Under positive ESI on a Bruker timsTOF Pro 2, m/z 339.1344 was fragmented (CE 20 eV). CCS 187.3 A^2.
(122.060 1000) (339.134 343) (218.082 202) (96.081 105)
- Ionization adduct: [M+H]+
- Predicted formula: C19H18N2O4
- Which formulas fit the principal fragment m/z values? 218.082 C12H12NO3+, 122.060 C7H8NO+, 96.081 C6H10N+
- Notes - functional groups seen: carboxylic acid, amide, benzene ring
- Identity: 2-{[4-(2,5-dimethyl-1H-pyrrole-3-amido)naphthalen-1-yl]oxy}acetic acid
- Output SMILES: O=C(O)COc1ccc(NC(=O)c2cc(C)[nH]c2C)c2ccccc12
